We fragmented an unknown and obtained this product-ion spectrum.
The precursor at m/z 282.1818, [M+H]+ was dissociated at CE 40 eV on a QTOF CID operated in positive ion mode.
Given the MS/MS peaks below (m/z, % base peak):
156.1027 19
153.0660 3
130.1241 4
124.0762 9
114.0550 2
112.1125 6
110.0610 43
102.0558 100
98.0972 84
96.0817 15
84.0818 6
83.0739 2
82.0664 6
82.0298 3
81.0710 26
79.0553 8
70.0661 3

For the [M+H]+ case the neutral comes to 282.1818 - 1.0073 = 281.1745 Da.
Tolerance 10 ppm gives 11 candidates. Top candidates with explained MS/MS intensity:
C11H24FN3O4 -2.0 ppm, 64%
C14H23N3O3 +2.1 ppm, 100%
C12H28NO4P -3.8 ppm, 60%
C8H24N7O2P +5.7 ppm, 81%
C11H27N3O3S -9.9 ppm, 60%
C14H23N3O3 was retained as the molecular formula: +2.1 ppm, RDBE 5, best fragment agreement.
My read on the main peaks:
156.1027 C8H14NO2+, loss of C6H10N2O
124.0762 C7H10NO+, loss of C7H14N2O2
110.0610 C6H8NO+, loss of C8H16N2O2
98.0972 C6H12N+, loss of C8H12N2O3
96.0817 C6H10N+, loss of C8H14N2O3
84.0818 C5H10N+, loss of C9H14N2O3
82.0664 C5H8N+, loss of C9H16N2O3
81.0710 C6H9+, loss of C8H15N3O3
79.0553 C6H7+, loss of C8H17N3O3
Q: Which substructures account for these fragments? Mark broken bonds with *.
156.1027 *C(=O)N1CCCC(OC)CC1
124.0762 *C(=O)N1CCCC(*)CC1
110.0610 *CCc1cc(C)no1
98.0972 *C1CCCN(*)CC1
These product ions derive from C(=O)(NCCc1cc(C)no1)N1CCCC(OC)CC1, molecular formula C14H23N3O3.
